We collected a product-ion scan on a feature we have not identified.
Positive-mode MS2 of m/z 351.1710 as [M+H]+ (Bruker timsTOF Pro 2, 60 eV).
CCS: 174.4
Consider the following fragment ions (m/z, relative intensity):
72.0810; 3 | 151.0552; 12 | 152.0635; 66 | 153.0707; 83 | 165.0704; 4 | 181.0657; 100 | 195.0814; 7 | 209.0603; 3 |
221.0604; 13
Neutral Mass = 350.1630
Precursor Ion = C21H23N2O3+
Fragments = 221.0604 C15H9O2+; 181.0657 C13H9O+; 165.0704 C13H9+; 153.0707 C12H9+; 152.0635 C12H8+; 151.0552 C12H7+; 72.0810 C4H10N+
Formula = C21H22N2O3
Rdbe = 12
Groups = amide; lactam; benzene ring; furan
Smiles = o1c(CC(=O)N2CCCN(CC)C(=O)C2)cc2c1ccc1ccccc12
